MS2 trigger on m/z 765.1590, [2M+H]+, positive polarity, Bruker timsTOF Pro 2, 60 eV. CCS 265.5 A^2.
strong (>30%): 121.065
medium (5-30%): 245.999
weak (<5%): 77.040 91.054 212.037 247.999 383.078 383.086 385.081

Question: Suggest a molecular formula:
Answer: C17H19ClN2O4S
Question: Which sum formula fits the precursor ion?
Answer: C34H39Cl2N4O8S2+
Question: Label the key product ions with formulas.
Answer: 121.065 C8H9O+
Question: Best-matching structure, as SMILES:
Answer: COc1cccc(CNC(=O)c2cc(S(=O)(=O)N(C)C)ccc2Cl)c1
